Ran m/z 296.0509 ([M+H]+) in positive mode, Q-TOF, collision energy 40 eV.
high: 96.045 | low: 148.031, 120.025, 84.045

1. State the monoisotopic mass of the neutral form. 295.0427
2. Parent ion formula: C12H11FN3O3S+
3. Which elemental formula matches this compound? C12H10FN3O3S
4. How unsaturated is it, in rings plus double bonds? 9
5. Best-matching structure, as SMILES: Cc1cnc(CNS(=O)(=O)c2cccc(F)c2C#N)o1
